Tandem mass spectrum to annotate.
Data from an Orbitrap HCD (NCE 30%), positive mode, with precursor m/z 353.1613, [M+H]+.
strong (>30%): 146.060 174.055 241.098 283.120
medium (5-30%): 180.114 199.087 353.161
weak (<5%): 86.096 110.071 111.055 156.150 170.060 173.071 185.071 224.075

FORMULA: C19H20N4O3
SMILES: C1CN(C(=O)c2ccc3ccccc3n2)CC(c2noc(C(C)C)n2)O1
